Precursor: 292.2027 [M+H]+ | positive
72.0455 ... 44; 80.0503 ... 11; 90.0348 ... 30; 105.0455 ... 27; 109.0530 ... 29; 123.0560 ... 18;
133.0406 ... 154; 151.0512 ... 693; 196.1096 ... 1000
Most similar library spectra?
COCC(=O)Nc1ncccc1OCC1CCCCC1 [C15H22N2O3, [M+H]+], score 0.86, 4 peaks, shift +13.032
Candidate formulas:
C13H26FN3O3 (-1.4 ppm), C16H25N3O2 (+2.6 ppm), C14H30NO3P (-3.1 ppm), C11H26ClN7 (+5.5 ppm), C11H23F2N7 (-9.9 ppm); 9 CHNOPSFCl formulas within 10 ppm
Neutral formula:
C16H25N3O2
Precursor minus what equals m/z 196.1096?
C7H12
Name:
3,3-dimethyl-1-({2-[(4-methylcyclohexyl)oxy]pyridin-4-yl}methyl)urea
Inferred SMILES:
C1(Oc2cc(CNC(=O)N(C)C)ccn2)CCC(C)CC1
Instrument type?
Bruker timsTOF Pro 2
Which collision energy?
20/40/60 eV combined
Collision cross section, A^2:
174.6
